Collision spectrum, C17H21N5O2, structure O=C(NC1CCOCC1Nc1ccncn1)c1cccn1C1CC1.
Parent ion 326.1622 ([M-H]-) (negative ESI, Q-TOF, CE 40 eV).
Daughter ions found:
- tall [>30%]: 94.041, 219.089
- medium [5-30%]: 66.036, 91.031, 120.056, 146.072, 161.075, 175.088, 176.082, 193.110, 233.141, 268.119, 326.164
- short [<5%]: 135.044, 149.073, 286.133
